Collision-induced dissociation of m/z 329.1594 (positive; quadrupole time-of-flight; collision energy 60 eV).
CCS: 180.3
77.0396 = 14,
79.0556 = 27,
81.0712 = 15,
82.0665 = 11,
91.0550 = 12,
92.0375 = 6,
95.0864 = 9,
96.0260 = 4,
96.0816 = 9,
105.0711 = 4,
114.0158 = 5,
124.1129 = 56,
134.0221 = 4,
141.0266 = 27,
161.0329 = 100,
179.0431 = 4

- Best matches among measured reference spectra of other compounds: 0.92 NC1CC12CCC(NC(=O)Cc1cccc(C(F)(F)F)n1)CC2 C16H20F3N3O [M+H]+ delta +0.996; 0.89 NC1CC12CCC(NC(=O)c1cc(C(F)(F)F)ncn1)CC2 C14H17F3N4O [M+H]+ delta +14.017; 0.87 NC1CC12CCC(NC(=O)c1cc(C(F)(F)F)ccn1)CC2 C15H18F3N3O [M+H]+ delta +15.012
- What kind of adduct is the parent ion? [M+H]+
- What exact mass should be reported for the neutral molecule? 328.1511
- Which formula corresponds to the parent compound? C15H19F3N4O
- Main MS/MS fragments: 161.0329 C6H4F3N2+, 124.1129 C8H14N+, 96.0816 C6H10N+, 82.0665 C5H8N+, 81.0712 C6H9+
- Structure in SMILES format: Cc1cc(C(F)(F)F)nc(C(=O)NC2CCC3(CC2)CC3N)n1
